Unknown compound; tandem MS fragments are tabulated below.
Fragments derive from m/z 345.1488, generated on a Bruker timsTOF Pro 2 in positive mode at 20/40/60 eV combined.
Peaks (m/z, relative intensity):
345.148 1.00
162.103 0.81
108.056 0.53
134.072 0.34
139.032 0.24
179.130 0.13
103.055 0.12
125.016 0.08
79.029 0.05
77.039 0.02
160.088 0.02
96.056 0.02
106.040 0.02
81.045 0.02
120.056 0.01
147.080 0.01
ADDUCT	[M+H]+
PRECURSOR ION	C18H22ClN4O+
FRAGMENTS	179.130 C9H15N4+, 162.103 C9H12N3+, 139.032 C8H8Cl+, 134.072 C7H8N3+, 108.056 C5H6N3+
FORMULA	C18H21ClN4O
RDBE	10
NAME	3-(2-chlorophenyl)-N-[1-(pyrimidin-2-yl)piperidin-4-yl]propanamide
SMILES	O=C(CCc1ccccc1Cl)NC1CCN(c2ncccn2)CC1
